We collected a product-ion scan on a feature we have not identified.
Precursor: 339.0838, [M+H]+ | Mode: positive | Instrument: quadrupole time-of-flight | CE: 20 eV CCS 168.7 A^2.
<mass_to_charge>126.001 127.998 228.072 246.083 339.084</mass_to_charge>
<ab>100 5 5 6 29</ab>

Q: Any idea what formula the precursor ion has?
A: C15H19N2O3S2+
Q: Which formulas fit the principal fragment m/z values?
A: 246.083 C13H14N2OS+; 126.001 C5H4NOS+
Q: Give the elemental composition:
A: C15H18N2O3S2
Q: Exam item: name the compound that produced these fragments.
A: N-[2-(ethanesulfonyl)phenyl]-N-ethyl-2-methyl-1,3-thiazole-4-carboxamide
Q: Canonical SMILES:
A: c1sc(C)nc1C(=O)N(CC)c1ccccc1S(=O)(=O)CC
